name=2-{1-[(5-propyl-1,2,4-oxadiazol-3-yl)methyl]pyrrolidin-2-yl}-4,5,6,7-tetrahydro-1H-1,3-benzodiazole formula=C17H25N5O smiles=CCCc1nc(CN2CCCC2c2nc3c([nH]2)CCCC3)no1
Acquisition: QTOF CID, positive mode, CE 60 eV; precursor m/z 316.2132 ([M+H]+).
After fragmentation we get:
67.0417 (I=46)
77.0387 (I=54)
79.0546 (I=90)
80.0497 (I=69)
81.0449 (I=99)
82.0653 (I=1000)
95.0607 (I=109)
96.0811 (I=81)
123.0919 (I=532)
125.0713 (I=120)
132.0684 (I=52)
133.0761 (I=51)
134.0839 (I=124)
135.0916 (I=100)
147.0923 (I=184)
160.0997 (I=41)
162.1151 (I=79)
163.1229 (I=105)
173.1079 (I=45)
175.1232 (I=173)
